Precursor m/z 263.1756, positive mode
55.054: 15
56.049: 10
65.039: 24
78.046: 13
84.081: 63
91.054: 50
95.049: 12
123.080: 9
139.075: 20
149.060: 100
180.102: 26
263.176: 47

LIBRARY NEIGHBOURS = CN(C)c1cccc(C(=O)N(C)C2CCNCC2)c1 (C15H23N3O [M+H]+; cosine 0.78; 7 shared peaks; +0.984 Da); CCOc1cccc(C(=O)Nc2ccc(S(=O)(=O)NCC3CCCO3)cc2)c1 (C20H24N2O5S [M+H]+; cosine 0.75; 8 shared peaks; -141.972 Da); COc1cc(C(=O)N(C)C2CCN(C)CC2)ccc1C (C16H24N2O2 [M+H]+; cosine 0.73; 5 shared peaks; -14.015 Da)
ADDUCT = [M+H]+
NEUTRAL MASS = 262.1681
FORMULA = C15H22N2O2
PRECURSOR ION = C15H23N2O2+
SMILES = COc1cc(C(=O)N(C)C2CCNCC2)ccc1C
INSTRUMENT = Orbitrap ID-X, MSn scans merged into one pseudo-MS2
COLLISION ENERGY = stepped or merged NCE 20/30/40/60
